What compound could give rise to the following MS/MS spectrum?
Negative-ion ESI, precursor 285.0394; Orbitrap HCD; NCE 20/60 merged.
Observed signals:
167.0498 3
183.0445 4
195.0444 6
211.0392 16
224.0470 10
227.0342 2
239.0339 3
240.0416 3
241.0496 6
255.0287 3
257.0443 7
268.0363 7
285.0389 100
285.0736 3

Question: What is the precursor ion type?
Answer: [M-H]-
Question: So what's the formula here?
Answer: C15H10O6
Question: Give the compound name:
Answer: Citreorosein
Question: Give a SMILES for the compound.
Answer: c12c(O)cc(O)cc1C(=O)c1cc(CO)cc(O)c1C2=O
